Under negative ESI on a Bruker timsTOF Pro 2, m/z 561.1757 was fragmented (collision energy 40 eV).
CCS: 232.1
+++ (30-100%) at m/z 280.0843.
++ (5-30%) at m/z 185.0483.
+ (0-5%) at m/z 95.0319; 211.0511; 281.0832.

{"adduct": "[2M-H]-", "formula": "C14H11N5O2", "fragments": "280.0843 C14H10N5O2-; 185.0483 C9H5N4O-", "smiles": "O=C(Nc1cccc(-c2nnc[nH]2)c1)c1ccc(O)nc1"}
